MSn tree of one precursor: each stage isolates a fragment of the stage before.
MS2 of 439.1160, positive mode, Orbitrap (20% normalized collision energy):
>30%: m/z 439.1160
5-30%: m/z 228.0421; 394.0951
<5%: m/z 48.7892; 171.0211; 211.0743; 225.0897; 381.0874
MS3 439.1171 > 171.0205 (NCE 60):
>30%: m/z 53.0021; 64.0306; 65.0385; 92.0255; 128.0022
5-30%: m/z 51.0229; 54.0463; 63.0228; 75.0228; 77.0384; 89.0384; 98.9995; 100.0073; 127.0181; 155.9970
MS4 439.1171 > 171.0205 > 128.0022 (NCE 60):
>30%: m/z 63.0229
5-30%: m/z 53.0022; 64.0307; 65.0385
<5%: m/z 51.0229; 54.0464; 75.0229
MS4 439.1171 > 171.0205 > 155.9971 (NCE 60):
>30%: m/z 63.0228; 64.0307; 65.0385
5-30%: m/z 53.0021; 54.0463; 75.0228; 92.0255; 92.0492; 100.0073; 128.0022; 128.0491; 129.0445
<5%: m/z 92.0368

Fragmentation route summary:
C22H20ClN4O4+ -(C14H12N4O2)-> C8H8ClO2+ -(C2H3O)-> C6H5ClO+
C22H20ClN4O4+ -(C14H12N4O2)-> C8H8ClO2+ -(CH3)-> C7H5ClO2+
How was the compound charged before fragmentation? [M+H]+
State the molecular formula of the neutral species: C22H19ClN4O4
Predicted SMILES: COc1cc(CNc2cccc(-c3nc4ncccc4o3)c2)cc(Cl)c1OCC(N)=O
